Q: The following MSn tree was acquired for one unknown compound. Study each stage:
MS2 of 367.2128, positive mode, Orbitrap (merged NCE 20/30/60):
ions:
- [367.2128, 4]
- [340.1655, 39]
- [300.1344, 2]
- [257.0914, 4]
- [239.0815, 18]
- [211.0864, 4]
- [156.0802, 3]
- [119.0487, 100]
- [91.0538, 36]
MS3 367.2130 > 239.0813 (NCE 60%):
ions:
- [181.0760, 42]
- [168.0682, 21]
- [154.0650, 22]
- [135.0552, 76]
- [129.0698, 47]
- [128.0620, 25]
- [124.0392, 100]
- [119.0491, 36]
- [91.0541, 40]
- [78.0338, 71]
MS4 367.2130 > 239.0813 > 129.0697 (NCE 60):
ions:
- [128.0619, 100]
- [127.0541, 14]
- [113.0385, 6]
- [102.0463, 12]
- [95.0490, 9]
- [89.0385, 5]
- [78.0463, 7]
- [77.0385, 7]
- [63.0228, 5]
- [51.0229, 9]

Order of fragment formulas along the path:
C21H27N4O2+ -(C7H16N2)-> C14H11N2O2+
adduct: [M+H]+
formula: C21H26N4O2
smiles: CCNC(=O)c1ccc(NCc2cccc(C(=O)N3CCCCC3)c2)nc1
